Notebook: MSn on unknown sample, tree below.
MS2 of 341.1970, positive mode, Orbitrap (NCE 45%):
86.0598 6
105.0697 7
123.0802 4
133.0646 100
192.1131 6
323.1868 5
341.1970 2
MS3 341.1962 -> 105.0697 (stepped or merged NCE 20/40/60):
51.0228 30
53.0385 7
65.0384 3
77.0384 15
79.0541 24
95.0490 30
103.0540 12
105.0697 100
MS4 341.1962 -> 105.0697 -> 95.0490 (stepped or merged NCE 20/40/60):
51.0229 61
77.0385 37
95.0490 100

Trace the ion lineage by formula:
C19H25N4O2+ -(C11H16N4O2)-> C8H9+
Ion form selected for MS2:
[M+H]+
Anyone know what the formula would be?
C19H24N4O2
Give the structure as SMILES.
C1CN(c2cc(C)nc(CNC(=O)c3cc(C)ccc3C)n2)CCO1
